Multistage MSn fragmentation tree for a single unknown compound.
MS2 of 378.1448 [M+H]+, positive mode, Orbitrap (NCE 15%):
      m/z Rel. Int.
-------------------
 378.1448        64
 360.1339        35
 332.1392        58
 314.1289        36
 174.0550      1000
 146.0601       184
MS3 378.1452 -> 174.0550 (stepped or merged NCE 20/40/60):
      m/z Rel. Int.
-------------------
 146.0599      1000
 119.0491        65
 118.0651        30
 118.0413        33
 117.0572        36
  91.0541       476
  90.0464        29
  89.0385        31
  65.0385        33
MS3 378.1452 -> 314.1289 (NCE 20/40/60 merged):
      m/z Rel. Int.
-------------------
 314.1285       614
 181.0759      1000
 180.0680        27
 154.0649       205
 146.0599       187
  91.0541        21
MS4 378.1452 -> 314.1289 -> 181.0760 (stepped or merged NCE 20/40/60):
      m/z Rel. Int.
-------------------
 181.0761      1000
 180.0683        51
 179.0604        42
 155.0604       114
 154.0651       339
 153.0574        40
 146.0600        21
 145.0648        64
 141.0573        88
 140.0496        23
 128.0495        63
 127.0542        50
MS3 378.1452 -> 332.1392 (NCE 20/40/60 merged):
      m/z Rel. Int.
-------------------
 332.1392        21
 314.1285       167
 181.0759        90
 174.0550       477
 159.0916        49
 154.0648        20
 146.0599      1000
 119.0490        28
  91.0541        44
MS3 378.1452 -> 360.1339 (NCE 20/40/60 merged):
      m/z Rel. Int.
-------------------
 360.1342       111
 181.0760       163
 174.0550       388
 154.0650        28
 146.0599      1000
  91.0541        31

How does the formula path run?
C21H20N3O4+ -(C11H12N2O2)-> C10H8NO2+
C21H20N3O4+ -(CH4O3)-> C20H16N3O+ -(C8H7NO)-> C12H9N2+
C21H20N3O4+ -(CH2O2)-> C20H18N3O2+
C21H20N3O4+ -(H2O)-> C21H18N3O3+
formula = C21H19N3O4
class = Organic acids and derivatives > Carboxylic acids and derivatives > Amino acids, peptides, and analogues
smiles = O=C(CN1Cc2ccccc2C1=O)NC(Cc1c[nH]c2ccccc12)C(=O)O
